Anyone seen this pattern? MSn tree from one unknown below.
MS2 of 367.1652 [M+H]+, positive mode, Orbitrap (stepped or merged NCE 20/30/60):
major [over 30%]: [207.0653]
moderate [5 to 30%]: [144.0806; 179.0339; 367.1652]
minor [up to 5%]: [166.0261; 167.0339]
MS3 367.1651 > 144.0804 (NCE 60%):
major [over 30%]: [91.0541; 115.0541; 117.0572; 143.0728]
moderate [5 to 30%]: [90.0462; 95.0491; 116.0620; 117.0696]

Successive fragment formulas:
C21H23N2O4+ -(C11H13NO4)-> C10H10N+
Formula: C21H22N2O4
Smiles: C1CCOc2cc(C(=O)NCCc3c[nH]c4ccccc34)c(OC)cc2O1
